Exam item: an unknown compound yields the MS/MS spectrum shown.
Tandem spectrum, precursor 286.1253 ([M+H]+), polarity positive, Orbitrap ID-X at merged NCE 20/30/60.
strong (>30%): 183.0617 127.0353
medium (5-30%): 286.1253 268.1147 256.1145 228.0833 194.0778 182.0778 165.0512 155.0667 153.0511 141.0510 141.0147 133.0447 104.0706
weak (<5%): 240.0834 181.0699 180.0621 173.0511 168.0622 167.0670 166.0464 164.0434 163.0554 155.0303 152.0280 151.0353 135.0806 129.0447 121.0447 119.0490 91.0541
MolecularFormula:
C14H17F2NO3
Enter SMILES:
CCOC(=O)CNC1CCOC1c1ccc(F)c(F)c1
